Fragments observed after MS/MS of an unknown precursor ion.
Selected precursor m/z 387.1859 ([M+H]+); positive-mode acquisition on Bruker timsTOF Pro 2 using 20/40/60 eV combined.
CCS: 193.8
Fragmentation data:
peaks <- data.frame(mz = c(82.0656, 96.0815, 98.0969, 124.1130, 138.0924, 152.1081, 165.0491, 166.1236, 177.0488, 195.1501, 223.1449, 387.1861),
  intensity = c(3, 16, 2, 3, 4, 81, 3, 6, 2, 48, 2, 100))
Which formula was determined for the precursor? C20H27N4O2S+
Which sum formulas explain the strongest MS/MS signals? 195.1501 C11H19N2O+; 166.1236 C10H16NO+; 152.1081 C9H14NO+; 138.0924 C8H12NO+; 96.0815 C6H10N+
Formula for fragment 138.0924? C8H12NO+
Assign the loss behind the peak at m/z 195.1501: C9H8N2OS
Which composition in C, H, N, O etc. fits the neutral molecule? C20H26N4O2S
What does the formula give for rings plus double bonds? 10
Molecular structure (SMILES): Cc1ccc2nc(NC(=O)CN3CCC(N4CCCCC4=O)CC3)sc2c1
